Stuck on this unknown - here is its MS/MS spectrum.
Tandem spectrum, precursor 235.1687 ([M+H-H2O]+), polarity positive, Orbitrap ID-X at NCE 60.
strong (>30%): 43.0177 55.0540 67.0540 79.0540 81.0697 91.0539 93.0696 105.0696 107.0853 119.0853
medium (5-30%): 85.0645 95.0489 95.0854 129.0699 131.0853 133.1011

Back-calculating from [M+H-H2O]+, 235.1687 + 17.0033 yields a neutral mass of 252.1720 Da.
There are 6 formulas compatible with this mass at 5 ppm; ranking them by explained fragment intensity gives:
C15H24O3 -2.2 ppm, 98%
C8H21FN6O2 +3.9 ppm, 51%
C9H25N4O2P +1.9 ppm, 41%
Fragment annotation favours C15H24O3, with a -2.2 ppm error and RDBE of 4.
Annotated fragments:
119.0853 C9H11+, loss of C6H12O2
105.0696 C8H9+, loss of C7H14O2
91.0539 C7H7+, loss of C8H16O2
79.0540 C6H7+, loss of C9H16O2
55.0540 C4H7+, loss of C11H16O2
Parts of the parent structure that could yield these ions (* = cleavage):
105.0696 *C(=C)C=CC(*)C(C)C
79.0540 *C=CC(=C)CC*
What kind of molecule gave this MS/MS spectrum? Fatty acids and conjugates
Note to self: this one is C=C(C=CC(CCC(=O)O)C(C)C)CCC(C)=O, C15H24O3.
